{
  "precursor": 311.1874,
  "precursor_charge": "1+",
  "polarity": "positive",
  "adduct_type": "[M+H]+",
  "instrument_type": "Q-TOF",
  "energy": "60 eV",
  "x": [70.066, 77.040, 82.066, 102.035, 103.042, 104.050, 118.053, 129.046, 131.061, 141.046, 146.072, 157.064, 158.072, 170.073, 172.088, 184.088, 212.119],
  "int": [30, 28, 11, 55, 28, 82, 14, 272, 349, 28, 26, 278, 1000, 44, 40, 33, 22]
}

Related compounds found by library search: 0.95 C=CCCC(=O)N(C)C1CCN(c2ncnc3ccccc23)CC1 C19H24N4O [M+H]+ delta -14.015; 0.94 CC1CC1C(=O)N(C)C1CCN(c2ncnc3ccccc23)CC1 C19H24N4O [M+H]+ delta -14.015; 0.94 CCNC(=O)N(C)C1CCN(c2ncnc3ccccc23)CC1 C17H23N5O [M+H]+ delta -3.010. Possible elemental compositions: C18H22N4O (+2.5 ppm), C17H27ClN2O (-3.4 ppm), C11H19FN10 (+7.4 ppm), C15H28F2O2S (+7.5 ppm); 23 CHNOPSFCl formulas within 10 ppm. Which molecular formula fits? C18H22N4O. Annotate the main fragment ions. 184.088 C11H10N3+; 172.088 C10H10N3+; 170.073 C10H8N3+; 158.072 C9H8N3+; 131.061 C8H7N2+; 129.046 C8H5N2+; 104.050 C7H6N+; 70.066 C4H8N+. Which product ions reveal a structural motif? 77.040 = phenyl. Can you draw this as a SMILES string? CN(C(=O)C1CC1)C1CCN(c2ncnc3ccccc23)CC1. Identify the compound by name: N-methyl-N-[1-(quinazolin-4-yl)piperidin-4-yl]cyclopropanecarboxamide.
